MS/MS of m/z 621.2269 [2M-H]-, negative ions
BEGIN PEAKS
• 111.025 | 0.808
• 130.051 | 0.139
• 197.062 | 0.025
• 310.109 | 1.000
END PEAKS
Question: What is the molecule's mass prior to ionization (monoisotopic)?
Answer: 311.1169
Question: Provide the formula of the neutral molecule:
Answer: C15H18FNO5
Question: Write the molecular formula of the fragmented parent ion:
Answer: C30H35F2N2O10-
Question: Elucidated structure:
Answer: O=C(O)C1COCCN1C(=O)CCCOc1ccccc1F
Question: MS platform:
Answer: Bruker timsTOF Pro 2
Question: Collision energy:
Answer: 40 eV
Question: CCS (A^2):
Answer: 236.7
